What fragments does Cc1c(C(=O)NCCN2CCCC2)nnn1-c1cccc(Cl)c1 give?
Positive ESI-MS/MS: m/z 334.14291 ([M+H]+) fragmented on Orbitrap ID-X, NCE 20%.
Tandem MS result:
72.04419;3
72.08057;4
84.08055;3
98.09622;19
141.10208;10
155.11785;2
164.02615;6
192.02099;12
235.06337;9
263.06955;98
334.14308;100
